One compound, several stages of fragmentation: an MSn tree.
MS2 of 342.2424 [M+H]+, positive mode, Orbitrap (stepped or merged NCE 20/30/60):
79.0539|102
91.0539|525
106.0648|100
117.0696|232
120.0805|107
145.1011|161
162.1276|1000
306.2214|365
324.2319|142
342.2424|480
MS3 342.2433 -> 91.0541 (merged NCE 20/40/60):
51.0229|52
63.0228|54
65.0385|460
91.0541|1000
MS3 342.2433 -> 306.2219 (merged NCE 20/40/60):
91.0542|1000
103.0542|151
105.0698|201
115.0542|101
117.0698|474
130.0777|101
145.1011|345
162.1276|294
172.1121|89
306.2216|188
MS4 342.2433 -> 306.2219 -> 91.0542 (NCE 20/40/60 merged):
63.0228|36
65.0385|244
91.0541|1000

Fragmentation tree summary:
C22H32NO2+ -(C15H25NO2)-> C7H7+
C22H32NO2+ -(H4O2)-> C22H28N+ -(C15H21N)-> C7H7+
FORMULA: C22H31NO2
SMILES: CCCC(NC(CCC)C(O)c1ccccc1)C(O)c1ccccc1
